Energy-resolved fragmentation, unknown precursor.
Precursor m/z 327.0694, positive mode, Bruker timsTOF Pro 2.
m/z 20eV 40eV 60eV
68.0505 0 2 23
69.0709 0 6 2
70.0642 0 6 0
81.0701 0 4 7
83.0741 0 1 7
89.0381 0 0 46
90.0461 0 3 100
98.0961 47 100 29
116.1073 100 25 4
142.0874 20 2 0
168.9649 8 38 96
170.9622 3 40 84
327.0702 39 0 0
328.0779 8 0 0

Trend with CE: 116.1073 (C6H14NO+) dominant early, 90.0461 (C7H6+) dominant late.
ADDUCT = [M+H]+
FRAGMENTS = 168.9649 C7H6Br+; 142.0874 C7H12NO2+; 116.1073 C6H14NO+; 98.0961 C6H12N+; 90.0461 C7H6+; 89.0381 C7H5+; 68.0505 C4H6N+
FORMULA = C14H19BrN2O2
SMILES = CC(O)C1CCN(C(=O)NCc2ccc(Br)cc2)C1
